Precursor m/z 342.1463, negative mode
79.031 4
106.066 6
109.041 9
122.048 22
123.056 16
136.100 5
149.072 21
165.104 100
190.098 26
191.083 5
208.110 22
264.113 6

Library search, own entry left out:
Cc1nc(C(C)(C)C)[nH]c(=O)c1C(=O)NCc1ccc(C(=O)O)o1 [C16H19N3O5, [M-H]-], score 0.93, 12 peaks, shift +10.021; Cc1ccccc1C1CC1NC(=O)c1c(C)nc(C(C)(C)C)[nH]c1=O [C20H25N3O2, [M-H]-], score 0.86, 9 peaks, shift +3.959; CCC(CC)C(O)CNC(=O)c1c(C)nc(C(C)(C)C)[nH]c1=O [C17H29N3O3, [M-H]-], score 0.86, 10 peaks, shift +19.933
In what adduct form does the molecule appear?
[M-H]-
Monoisotopic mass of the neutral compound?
343.1532
Formulas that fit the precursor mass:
C18H21N3O4 (+1.1 ppm), C12H23F2N3O6 (-5.6 ppm), C9H26N7O3PS (-5.7 ppm), C10H26ClN7O2S (-6.3 ppm), C11H26N3O7P (+8.0 ppm); 51 CHNOPSFCl formulas within 10 ppm
Which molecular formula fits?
C18H21N3O4
Annotate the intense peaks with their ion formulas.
264.113 C16H14N3O-, 208.110 C10H14N3O2-, 191.083 C10H11N2O2-, 190.098 C10H12N3O-, 165.104 C9H13N2O-, 149.072 C8H9N2O-, 109.041 C5H5N2O-, 106.066 C7H8N-
Compound:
4-{[(2-tert-butyl-4-methyl-6-oxo-1,6-dihydropyrimidin-5-yl)formamido]methyl}benzoic acid
Structure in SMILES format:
Cc1nc(C(C)(C)C)[nH]c(=O)c1C(=O)NCc1ccc(C(=O)O)cc1
Instrument:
Bruker timsTOF Pro 2
CE:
60 eV
Collision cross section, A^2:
192.9
